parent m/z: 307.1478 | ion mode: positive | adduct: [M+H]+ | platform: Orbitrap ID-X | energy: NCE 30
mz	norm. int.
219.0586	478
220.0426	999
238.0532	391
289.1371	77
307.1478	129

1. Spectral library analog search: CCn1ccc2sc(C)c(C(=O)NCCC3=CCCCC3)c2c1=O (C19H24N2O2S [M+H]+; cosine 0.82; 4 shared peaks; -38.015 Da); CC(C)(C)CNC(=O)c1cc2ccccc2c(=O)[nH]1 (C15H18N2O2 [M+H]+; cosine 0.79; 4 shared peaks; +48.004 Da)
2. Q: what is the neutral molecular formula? C16H22N2O2S
3. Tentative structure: CCn1ccc2sc(C)c(C(=O)NCCC(C)C)c2c1=O
